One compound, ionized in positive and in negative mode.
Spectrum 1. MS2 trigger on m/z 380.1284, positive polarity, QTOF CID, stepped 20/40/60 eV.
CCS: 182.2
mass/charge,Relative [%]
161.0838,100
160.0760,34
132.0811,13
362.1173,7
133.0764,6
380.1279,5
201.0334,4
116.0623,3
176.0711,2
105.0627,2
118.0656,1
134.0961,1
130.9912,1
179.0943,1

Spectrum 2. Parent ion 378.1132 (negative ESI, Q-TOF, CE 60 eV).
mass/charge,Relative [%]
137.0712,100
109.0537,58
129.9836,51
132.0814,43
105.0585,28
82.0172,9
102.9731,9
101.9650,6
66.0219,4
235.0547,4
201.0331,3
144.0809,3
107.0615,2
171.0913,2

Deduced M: 379.1211 from 380.1284 as [M+H]+, 379.1205 from 378.1132 as [M-H]-.
Top-ranked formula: C17H21N3O5S
Interpreted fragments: from the [M+H]+ precursor, 362.1173 C17H20N3O4S+; 161.0838 C10H11NO+; 160.0760 C10H10NO+; 132.0811 C9H10N+
Annotated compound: 3-{3-[N-methyl-1-(oxolan-3-yl)-1H-pyrazole-4-sulfonamido]phenyl}propanoic acid
Deduced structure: CN(c1cccc(CCC(=O)O)c1)S(=O)(=O)c1cnn(C2CCOC2)c1
